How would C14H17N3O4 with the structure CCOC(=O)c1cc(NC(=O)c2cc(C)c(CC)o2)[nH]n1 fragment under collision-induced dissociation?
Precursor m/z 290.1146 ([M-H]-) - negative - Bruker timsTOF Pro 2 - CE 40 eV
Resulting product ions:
65.0152 7%
108.0206 100%
109.0664 9%
152.0101 44%
162.0444 3%
177.0668 11%
180.0412 51%
